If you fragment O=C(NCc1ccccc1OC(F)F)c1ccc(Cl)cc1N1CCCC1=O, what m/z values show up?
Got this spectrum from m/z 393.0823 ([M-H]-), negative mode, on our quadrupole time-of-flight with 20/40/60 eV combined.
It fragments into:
strong (>30%): 393.0827 343.0856 237.0438 219.0329
medium (5-30%): 353.0689 132.0448
weak (<5%): 309.0772
